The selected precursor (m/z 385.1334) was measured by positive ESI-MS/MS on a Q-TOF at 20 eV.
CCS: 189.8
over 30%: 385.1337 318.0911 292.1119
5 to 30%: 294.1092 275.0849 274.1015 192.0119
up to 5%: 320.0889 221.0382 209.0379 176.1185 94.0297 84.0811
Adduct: [M+H]+
Candidate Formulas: C19H20N4O3S (+1.3 ppm), C17H27Cl2FO4 (-2.4 ppm), C11H16F4N8O3 (-5.3 ppm); 134 CHNOPSFCl formulas within 10 ppm
Formula: C19H20N4O3S
Fragments: 318.0911 C15H16N3O3S+, 292.1119 C14H18N3O2S+, 275.0849 C14H15N2O2S+, 274.1015 C14H16N3OS+, 192.0119 C9H6NO2S+
Smiles: Cc1ccc(-c2nc(C(=O)N3CCC(NC(=O)c4ccc[nH]4)CC3)cs2)o1
Name: N-{1-[2-(5-methylfuran-2-yl)-1,3-thiazole-4-carbonyl]piperidin-4-yl}-1H-pyrrole-2-carboxamide
